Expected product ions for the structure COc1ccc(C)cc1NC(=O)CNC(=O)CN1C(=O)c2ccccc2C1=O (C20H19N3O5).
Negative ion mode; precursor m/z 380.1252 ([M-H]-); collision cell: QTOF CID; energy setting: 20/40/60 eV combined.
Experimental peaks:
m/z 380.1239; 100 [C20H18N3O5-] | 219.0774; 26 [C11H11N2O3-] | 193.0976; 24 [C10H13N2O2-] | 160.0425; 7 [C9H6NO2-] | 148.0406; 48 [C8H6NO2-] | 146.0252; 38 [C8H4NO2-] | 132.0441; 2 [C8H6NO-]
